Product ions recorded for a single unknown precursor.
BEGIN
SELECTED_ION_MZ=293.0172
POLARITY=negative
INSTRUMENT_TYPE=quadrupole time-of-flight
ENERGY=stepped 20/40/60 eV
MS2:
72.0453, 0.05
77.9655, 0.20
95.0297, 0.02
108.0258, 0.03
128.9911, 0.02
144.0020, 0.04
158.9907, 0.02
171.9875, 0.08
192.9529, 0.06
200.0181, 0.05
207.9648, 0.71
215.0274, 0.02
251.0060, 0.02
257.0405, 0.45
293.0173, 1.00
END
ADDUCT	[M-H]-
NEUTRAL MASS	294.0241
PRECURSOR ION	C10H11ClFN2O3S-
FRAGMENTS	257.0405 C10H10FN2O3S-; 207.9648 C6H4ClFNO2S-; 77.9655 NO2S-
NEUTRAL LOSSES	ClH (hydrogen chloride) to 257.0405
FORMULA	C10H12ClFN2O3S
RDBE	5
GROUPS	amide; sulfonamide; benzene ring; aryl fluoride; aryl chloride
NAME	3-(2-chloro-4-fluorobenzenesulfonamido)-N-methylpropanamide
SMILES	O=S(=O)(NCCC(=O)NC)c1ccc(F)cc1Cl
